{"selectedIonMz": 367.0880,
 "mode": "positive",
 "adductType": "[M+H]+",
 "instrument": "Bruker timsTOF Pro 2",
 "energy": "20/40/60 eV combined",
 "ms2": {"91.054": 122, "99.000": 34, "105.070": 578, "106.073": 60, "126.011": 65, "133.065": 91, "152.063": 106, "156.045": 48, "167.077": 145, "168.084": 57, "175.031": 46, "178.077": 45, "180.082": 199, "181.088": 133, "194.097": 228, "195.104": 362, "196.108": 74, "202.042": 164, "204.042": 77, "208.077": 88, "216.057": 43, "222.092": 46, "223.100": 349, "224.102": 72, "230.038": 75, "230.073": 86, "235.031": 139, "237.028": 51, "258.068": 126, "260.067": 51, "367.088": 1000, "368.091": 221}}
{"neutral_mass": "366.0805", "precursor_ion": "C17H20ClN2O3S+", "fragments": "258.068 C15H13ClNO+, 230.073 C14H13ClN+, 222.092 C15H12NO+, 194.097 C14H12N+, 133.065 C9H9O+, 126.011 C6H5ClN+, 105.070 C8H9+, 91.054 C7H7+", "diagnostic_ions": "91.054 = benzyl/tropylium", "formula": "C17H19ClN2O3S", "rdbe": "9", "groups": "amide, sulfonamide, benzene ring, aryl chloride", "smiles": "CN(C)S(=O)(=O)c1cc(NC(=O)CCc2ccccc2)ccc1Cl"}
